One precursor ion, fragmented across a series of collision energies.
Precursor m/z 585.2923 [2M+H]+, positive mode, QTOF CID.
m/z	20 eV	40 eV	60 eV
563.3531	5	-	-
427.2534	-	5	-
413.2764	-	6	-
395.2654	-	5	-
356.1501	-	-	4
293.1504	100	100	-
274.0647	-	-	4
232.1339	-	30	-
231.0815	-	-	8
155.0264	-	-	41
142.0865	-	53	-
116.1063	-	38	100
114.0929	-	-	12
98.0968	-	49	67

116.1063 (C6H14NO+) becomes the base peak at high energy, while 293.1504 (C15H21N2O4+) holds that role at low energy.
formula: C15H20N2O4
smiles: CC1C(O)CCCN1C(=O)NCc1cccc(C(=O)O)c1
